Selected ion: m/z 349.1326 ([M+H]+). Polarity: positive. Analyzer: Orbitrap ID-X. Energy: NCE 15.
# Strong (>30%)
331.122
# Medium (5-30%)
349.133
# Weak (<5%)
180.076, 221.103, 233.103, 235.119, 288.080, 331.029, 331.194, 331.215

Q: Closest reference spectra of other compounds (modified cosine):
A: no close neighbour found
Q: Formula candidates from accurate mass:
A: C16H20N4O3S (-0.8 ppm), C11H23F3N4OS2 (-3.5 ppm), C13H21FN4O4S (-4.1 ppm), C13H27ClFO5P (-4.4 ppm), C14H27Cl2FO4 (-4.9 ppm); 43 CHNOPSFCl formulas within 5 ppm
Q: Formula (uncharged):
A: C16H20N4O3S
Q: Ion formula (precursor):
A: C16H21N4O3S+
Q: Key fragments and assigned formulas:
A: 331.122 C16H19N4O2S+
Q: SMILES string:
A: C1CN(C(=O)c2ccc(=O)n(C)n2)CCN1CC(O)c1cccs1
